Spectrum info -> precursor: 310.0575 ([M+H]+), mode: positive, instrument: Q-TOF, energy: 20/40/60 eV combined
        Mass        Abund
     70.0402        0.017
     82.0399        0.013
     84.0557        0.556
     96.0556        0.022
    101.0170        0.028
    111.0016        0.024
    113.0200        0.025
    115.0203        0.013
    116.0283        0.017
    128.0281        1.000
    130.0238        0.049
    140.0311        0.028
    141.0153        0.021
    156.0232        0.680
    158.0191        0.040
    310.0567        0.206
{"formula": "C12H9F2N5OS", "smiles": "Cn1ncnc1SCc1nc(-c2ccc(F)c(F)c2)no1", "name": "3-(3,4-difluorophenyl)-5-{[(1-methyl-1H-1,2,4-triazol-5-yl)sulfanyl]methyl}-1,2,4-oxadiazole"}
